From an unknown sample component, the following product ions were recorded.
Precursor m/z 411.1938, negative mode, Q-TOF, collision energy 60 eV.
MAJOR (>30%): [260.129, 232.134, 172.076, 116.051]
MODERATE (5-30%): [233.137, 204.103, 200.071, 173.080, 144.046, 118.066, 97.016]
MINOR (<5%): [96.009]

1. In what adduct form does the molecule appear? [M+HCOO]-
2. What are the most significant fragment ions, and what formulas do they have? 232.134 C14H18NO2-; 172.076 C11H10NO-; 116.051 C8H6N-
3. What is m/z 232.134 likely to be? C14H18NO2-
4. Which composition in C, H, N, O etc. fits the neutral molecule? C22H26N2O3
5. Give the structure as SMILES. CC(C)OCc1ccc(CNC(=O)C2CC(=O)N(c3ccccc3)C2)cc1
